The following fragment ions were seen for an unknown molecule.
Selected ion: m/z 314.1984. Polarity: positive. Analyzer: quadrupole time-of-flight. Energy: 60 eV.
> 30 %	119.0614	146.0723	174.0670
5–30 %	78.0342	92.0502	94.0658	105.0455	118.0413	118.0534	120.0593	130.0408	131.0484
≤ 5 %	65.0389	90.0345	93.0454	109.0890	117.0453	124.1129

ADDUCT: [M+H]+
FORMULA: C17H23N5O
NAME: N-(1-cyclopropyl-4-methylpyrrolidin-3-yl)-1,3-dimethyl-1H-pyrazolo[3,4-b]pyridine-5-carboxamide
SMILES: Cc1nn(C)c2ncc(C(=O)NC3CN(C4CC4)CC3C)cc12
